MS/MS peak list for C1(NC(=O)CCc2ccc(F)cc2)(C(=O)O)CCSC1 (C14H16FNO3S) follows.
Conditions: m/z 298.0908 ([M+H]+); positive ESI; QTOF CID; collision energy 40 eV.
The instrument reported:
moderate (5 to 30%): 148.0433 87.0268 85.0115
major (over 30%): 131.0168 123.0612 109.0454 103.0549 102.0379
Ion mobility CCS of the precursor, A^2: 159.3
